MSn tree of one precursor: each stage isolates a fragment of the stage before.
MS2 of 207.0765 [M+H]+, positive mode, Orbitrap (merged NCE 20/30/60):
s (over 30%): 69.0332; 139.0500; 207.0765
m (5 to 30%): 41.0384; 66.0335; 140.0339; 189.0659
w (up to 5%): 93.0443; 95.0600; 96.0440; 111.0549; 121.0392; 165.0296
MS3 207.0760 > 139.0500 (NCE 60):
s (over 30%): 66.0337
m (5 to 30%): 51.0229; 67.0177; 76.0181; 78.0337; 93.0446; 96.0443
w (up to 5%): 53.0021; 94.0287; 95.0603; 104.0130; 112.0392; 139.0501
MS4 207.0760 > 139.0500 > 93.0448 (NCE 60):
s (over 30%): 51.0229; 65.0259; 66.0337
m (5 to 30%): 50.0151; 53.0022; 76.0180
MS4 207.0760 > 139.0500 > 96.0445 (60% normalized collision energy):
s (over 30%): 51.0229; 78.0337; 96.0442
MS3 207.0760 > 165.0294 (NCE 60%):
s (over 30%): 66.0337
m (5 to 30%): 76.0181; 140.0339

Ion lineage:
C10H11N2O3+ -(C4H4O)-> C6H7N2O2+ -(CH2O2)-> C5H5N2+
C10H11N2O3+ -(C4H4O)-> C6H7N2O2+ -(CHNO)-> C5H6NO+
C10H11N2O3+ -(C3H6)-> C7H5N2O3+
What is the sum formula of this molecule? C10H10N2O3
Compound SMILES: O=C(O)c1ccnc(NC(=O)C2CC2)c1
